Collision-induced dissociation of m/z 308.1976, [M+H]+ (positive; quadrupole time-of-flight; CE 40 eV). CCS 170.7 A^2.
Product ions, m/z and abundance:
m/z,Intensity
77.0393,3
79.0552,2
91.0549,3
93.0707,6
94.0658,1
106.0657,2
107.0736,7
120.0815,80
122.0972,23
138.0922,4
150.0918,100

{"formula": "C16H25N3O3", "smiles": "COc1nc(C)cc(C)c1CN1CCCC(O)(CC(N)=O)C1"}
